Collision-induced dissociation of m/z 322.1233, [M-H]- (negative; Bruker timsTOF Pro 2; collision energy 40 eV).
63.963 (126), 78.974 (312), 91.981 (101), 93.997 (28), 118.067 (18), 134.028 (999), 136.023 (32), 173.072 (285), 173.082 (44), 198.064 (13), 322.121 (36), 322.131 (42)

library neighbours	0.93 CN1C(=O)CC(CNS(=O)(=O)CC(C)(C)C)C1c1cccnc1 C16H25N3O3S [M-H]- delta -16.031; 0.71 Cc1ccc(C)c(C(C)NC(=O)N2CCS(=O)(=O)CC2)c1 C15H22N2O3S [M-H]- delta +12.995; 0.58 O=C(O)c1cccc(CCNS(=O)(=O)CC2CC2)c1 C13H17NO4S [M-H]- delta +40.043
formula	C15H21N3O3S
smiles	CN1C(=O)CC(CNS(=O)(=O)CC2CC2)C1c1ccncc1
